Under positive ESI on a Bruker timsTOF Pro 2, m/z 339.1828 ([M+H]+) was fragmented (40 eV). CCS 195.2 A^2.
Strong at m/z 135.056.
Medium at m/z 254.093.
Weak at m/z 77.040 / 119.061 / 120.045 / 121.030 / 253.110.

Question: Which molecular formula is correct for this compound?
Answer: C19H22N4O2
Question: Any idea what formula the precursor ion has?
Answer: C19H23N4O2+
Question: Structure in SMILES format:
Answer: O=C(NC1CCCC1)c1ccc(NC(=O)c2cc3n(n2)CCC3)cc1
